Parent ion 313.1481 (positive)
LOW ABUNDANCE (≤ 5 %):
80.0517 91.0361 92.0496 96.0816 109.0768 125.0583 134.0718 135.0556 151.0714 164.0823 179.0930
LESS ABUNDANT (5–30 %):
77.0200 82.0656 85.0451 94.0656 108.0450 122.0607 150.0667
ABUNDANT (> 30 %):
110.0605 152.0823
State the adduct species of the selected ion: [M+H]+
Formula: C14H18F2N4O2
Write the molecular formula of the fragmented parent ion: C14H19F2N4O2+
Suggested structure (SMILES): Nc1nc(O)cc(C2CCN(C(=O)CC3CC(F)(F)C3)C2)n1
MS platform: Bruker timsTOF Pro 2
Collision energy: 60 eV
